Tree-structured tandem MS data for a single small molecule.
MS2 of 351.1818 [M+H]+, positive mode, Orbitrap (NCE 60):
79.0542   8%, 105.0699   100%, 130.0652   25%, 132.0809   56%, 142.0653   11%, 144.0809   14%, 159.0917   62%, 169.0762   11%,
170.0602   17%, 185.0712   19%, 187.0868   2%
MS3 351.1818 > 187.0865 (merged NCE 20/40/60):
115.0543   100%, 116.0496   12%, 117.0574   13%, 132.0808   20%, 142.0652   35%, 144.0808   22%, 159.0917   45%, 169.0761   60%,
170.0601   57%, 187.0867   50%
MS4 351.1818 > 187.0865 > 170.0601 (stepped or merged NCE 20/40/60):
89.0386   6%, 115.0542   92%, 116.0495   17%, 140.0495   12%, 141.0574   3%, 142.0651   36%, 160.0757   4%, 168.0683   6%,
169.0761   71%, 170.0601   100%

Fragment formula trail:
C20H23N4O2+ -(C9H12N2O)-> C11H11N2O+ -(H3N)-> C11H8NO+
Provide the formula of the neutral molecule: C20H22N4O2. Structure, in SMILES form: CC(NC(=O)C(Cc1c[nH]c2ccccc12)NC(N)=O)c1ccccc1.
